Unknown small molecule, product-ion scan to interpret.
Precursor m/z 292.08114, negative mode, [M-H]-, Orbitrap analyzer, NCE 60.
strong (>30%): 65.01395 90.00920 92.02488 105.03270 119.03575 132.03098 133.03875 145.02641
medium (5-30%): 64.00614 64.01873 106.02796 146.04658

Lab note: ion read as [M-H]-, so M = 292.08114 + 1.0073 = 293.0884 Da.
Tolerance 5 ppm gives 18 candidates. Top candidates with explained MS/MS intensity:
C13H10F3N5 -1.4 ppm, 100%
C8H16N5O5P -1.7 ppm, 76%
C10H11N7O4 +4.0 ppm, 100%
C8H13F2N7OS +4.7 ppm, 91%
Same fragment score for C13H10F3N5 and C10H11N7O4; reported formula C13H10F3N5 (error -1.4 ppm, RDBE 10).
Assign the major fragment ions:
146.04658 C6H4N5-, loss of C7H5F3
145.02641 C7H4F3-, loss of C6H5N5
133.03875 C5H3N5-, loss of C8H6F3
132.03098 C5H2N5-, loss of C8H7F3
119.03575 C5H3N4-, loss of C8H6F3N
Interpreted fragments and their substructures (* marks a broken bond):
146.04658 *CNc1ncnc2[nH]ncc12
145.02641 *c1cccc(C(F)(F)F)c1
133.03875 *Nc1ncnc2[nH]ncc12
132.03098 *Nc1ncnc2[nH]ncc12
Identified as FC(F)(F)c1cccc(CNc2ncnc3[nH]ncc23)c1 (molecular formula C13H10F3N5).
